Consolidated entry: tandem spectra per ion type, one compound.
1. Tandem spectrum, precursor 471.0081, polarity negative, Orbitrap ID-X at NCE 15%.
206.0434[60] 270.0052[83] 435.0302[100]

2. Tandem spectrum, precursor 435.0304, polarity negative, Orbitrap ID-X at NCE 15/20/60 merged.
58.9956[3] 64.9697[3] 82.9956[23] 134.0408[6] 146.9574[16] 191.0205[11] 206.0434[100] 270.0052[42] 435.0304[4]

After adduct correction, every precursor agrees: 436.0387 from 471.0081 as [M+Cl]-, 436.0377 from 435.0304 as [M-H]-.
1. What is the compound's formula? C19H17FN2O3S3
2. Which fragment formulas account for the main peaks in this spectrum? from the [M-H]- precursor, 146.9574 C4H3O2S2-; 82.9956 C4H3S-
3. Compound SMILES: CSc1cccc(NC(=O)c2sccc2S(=O)(=O)N(C)c2ccc(F)cc2)c1
